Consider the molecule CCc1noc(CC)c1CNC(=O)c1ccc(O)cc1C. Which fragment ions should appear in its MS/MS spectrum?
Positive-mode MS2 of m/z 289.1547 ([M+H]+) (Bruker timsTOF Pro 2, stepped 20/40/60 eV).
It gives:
77.040 (161) = C6H5+
107.050 (228) = C7H7O+
110.061 (290) = C6H8NO+
126.092 (256) = C7H12NO+
135.045 (999) = C8H7O2+
138.092 (266) = C8H12NO+
152.071 (184) = C8H10NO2+
289.155 (656) = C16H21N2O3+
